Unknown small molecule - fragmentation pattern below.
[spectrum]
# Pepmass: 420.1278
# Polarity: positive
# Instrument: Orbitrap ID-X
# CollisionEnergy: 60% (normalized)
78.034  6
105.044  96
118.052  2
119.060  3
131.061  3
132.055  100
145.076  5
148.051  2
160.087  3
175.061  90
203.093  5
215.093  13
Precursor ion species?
[M+H]+
Determine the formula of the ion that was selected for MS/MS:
C19H17F3N5O3+
What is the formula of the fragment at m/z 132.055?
C7H6N3+
Identify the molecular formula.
C19H16F3N5O3
Index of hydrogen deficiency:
13
Functional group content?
amide, benzene ring, pyridine, trifluoromethyl
Annotated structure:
O=C(Cn1nc(-c2cccnc2)n(C2CC2)c1=O)Nc1ccc(OC(F)(F)F)cc1
